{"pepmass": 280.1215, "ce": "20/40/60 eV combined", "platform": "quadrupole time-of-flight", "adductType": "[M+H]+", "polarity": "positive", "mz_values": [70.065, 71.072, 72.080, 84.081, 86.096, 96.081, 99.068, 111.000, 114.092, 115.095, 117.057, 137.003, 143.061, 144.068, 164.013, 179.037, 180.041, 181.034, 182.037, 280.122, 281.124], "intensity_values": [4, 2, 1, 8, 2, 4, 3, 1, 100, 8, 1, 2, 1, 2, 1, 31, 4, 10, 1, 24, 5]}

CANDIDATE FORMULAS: C14H18ClN3O (+1.4 ppm), C11H19ClFN3O2 (-2.7 ppm), C12H14FN5O2 (+3.8 ppm), C12H17N5OS (-4.1 ppm), C7H12F3N9 (-9.1 ppm); 21 CHNOPSFCl formulas within 10 ppm
FORMULA: C14H18ClN3O
SMILES: n1(C)c(CN2CCOC(C)C2)nc2cc(Cl)ccc21
